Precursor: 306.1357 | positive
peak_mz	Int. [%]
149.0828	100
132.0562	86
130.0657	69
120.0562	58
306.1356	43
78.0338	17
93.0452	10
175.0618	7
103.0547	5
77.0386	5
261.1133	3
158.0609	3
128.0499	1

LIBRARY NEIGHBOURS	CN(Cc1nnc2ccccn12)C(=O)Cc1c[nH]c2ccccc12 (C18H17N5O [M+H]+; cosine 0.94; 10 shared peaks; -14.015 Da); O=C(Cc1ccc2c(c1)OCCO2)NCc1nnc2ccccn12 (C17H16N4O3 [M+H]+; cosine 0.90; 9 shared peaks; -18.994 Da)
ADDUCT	[M+H]+
CANDIDATE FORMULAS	C9H17ClFN9 (+1.6 ppm), C17H15N5O (+2.5 ppm), C14H19N5OS (-8.5 ppm); 29 CHNOPSFCl formulas within 10 ppm
FORMULA	C17H15N5O
FRAGMENTS	149.0828 C7H9N4+, 132.0562 C7H6N3+, 130.0657 C9H8N+
SMILES	C(NC(=O)Cc1c[nH]c2ccccc12)c1nnc2ccccn12
INSTRUMENT	Bruker timsTOF Pro 2
COLLISION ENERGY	stepped 20/40/60 eV
CCS	166.1
